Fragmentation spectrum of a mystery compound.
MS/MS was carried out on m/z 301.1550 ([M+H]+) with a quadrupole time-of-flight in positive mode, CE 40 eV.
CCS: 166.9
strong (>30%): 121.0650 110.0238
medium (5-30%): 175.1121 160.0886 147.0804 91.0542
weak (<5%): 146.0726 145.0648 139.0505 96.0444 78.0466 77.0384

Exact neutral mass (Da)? 300.1474
Report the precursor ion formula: C17H21N2O3+
Peak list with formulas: 175.1121 C12H15O+, 147.0804 C10H11O+, 121.0650 C8H9O+, 110.0238 C5H4NO2+, 91.0542 C7H7+
Give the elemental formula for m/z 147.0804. C10H11O+
Interpret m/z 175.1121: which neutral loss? C5H6N2O2
Which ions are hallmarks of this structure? 121.0650 = methoxybenzyl, 91.0542 = benzyl/tropylium, 77.0384 = phenyl
What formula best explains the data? C17H20N2O3
From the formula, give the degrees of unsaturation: 9
Detected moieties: amide, methoxy, benzene ring, pyrrolidine
Which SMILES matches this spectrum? COc1ccc(CC2CCCN2C(=O)c2cc(C)on2)cc1
